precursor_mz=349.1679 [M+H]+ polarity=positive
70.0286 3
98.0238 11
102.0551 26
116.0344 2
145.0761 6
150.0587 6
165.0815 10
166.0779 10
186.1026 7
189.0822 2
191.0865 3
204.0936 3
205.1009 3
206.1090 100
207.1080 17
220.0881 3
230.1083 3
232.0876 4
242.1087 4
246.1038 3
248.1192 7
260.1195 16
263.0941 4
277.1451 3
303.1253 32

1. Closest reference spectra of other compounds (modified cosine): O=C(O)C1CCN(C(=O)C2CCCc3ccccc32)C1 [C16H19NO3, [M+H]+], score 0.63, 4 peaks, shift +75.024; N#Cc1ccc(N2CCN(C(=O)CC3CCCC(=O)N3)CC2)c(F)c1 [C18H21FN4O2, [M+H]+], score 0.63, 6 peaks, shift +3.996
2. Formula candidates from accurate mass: C18H25N2O3P (+1.0 ppm), C17H21FN4O3 (+2.5 ppm), C11H26ClFN4O5 (+8.8 ppm); 58 CHNOPSFCl formulas within 10 ppm
3. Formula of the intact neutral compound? C17H21FN4O3
4. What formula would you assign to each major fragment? 303.1253 C15H16FN4O2+; 260.1195 C14H15FN3O+; 248.1192 C13H15FN3O+; 206.1090 C11H13FN3+; 186.1026 C11H12N3+; 165.0815 C9H10FN2+; 102.0551 C4H8NO2+; 98.0238 C4H4NO2+
5. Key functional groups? amide, carbamate, benzene ring, pyrazole, aryl fluoride
6. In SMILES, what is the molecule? CCOC(=O)NCCC(=O)Nc1ccc(-n2nc(C)cc2C)c(F)c1
7. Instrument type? Bruker timsTOF Pro 2
8. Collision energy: 40 eV
9. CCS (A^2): 189.3
